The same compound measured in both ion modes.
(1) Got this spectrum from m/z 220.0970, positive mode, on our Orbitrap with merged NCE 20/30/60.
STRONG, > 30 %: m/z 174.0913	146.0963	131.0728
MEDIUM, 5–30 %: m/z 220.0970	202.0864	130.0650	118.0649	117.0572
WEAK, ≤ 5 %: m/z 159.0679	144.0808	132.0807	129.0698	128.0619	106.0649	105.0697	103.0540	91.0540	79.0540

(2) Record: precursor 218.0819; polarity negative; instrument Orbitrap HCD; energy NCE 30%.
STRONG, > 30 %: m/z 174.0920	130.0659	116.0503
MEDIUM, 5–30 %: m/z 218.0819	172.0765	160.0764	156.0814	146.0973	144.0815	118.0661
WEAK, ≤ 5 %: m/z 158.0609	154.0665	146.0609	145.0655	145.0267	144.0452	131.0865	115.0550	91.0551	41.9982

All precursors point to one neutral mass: 219.0897 from 220.0970 as [M+H]+; 219.0892 from 218.0819 as [M-H]-.
1. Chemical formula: C12H13NO3
2. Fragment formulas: from the [M-H]- precursor, 174.0920 C11H12NO-, 146.0973 C10H12N-, 144.0815 C10H10N-, 130.0659 C9H8N-, 116.0503 C8H6N-
3. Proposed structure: O=C(O)CN1C(=O)CCCc2ccccc21
